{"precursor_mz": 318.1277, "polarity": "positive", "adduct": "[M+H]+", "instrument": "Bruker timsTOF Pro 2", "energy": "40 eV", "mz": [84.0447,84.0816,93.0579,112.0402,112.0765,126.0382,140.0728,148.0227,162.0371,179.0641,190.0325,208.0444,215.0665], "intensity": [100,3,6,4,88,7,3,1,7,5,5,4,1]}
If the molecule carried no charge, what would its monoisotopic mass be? 317.1198. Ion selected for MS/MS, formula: C16H20N3O2S+. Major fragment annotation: 162.0371 C9H8NS+, 126.0382 C6H8NS+, 112.0765 C6H10NO+, 93.0579 C6H7N+, 84.0447 C4H6NO+. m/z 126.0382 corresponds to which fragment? C6H8NS+. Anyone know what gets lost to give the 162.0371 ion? C7H12N2O2. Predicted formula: C16H19N3O2S. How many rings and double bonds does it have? 9. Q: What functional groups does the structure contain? amide, lactam, nitrile, thioether, benzene ring. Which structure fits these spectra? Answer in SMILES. CCN1CC(C(=O)Nc2ccccc2SCCC#N)CC1=O. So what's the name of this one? N-{2-[(2-cyanoethyl)sulfanyl]phenyl}-1-ethyl-5-oxopyrrolidine-3-carboxamide.
